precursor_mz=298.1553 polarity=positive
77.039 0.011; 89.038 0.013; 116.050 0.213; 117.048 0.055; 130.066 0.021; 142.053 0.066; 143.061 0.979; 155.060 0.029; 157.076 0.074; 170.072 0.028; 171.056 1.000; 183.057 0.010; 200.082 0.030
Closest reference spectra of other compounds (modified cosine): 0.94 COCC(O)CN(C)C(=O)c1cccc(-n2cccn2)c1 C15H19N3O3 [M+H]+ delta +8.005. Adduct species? [M+H]+. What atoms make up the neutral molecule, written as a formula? C17H19N3O2. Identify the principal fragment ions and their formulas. 200.082 C11H10N3O+, 171.056 C10H7N2O+, 143.061 C9H7N2+, 142.053 C9H6N2+, 116.050 C8H6N+. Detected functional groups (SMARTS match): amide, benzene ring, pyrazole. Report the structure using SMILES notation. O=C(c1cccc(-n2cccn2)c1)N1CC(C2CCOC2)C1. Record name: 1-{3-[3-(oxolan-3-yl)azetidine-1-carbonyl]phenyl}-1H-pyrazole. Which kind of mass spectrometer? Bruker timsTOF Pro 2. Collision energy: 40 eV. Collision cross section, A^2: 168.3.
